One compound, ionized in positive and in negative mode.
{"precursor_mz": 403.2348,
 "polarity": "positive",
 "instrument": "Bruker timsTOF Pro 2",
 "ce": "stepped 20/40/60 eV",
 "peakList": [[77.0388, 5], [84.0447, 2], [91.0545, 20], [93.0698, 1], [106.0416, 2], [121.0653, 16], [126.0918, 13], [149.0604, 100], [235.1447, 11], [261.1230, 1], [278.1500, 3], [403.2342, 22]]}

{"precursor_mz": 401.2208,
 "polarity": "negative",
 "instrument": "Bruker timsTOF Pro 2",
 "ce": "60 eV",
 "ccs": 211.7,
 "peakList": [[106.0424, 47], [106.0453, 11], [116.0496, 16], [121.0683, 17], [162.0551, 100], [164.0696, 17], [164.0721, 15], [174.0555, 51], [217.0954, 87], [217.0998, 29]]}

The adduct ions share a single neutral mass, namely 402.2275 from 403.2348 as [M+H]+; 402.2281 from 401.2208 as [M-H]-.
- From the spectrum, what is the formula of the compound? C21H30N4O4
- Assign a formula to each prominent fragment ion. from the [M+H]+ precursor, 235.1447 C13H19N2O2+, 149.0604 C9H9O2+, 126.0918 C7H12NO+, 121.0653 C8H9O+, 91.0545 C7H7+
- SMILES: CCCN1CC(NC(=O)N2CCN(C(=O)c3ccc(C)c(OC)c3)CC2)CC1=O
